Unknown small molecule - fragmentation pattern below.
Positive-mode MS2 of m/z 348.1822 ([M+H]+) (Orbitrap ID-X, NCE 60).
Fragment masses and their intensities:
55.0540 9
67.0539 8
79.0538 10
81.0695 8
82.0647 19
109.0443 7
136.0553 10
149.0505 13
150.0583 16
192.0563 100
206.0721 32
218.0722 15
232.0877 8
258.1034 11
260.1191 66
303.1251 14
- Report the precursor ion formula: C17H23FN5O2+
- Label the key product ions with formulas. 303.1251 C15H16FN4O2+; 260.1191 C14H15FN3O+; 258.1034 C14H13FN3O+; 218.0722 C11H9FN3O+; 206.0721 C10H9FN3O+; 192.0563 C9H7FN3O+; 82.0647 C5H8N+; 79.0538 C6H7+
- what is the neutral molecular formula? C17H22FN5O2
- Rings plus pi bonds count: 9
- Structure, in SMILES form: CCNC(=O)N1CCC(Cc2n[nH]c(=O)n2-c2ccccc2F)CC1
